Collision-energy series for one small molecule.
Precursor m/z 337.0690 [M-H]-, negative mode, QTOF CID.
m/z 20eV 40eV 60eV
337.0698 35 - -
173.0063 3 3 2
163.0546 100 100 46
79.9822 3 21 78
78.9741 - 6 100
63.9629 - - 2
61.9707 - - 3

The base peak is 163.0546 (C5H11N2O2S-) when the collision energy is low and 78.9741 (HNO2S-) when it is high.
What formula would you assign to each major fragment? 163.0546 C5H11N2O2S-; 79.9822 H2NO2S-; 78.9741 HNO2S-
Deduce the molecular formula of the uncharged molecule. C15H18N2O3S2
Molecular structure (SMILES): NS(=O)(=O)C1CCCN(C(=O)Cc2csc3ccccc23)C1
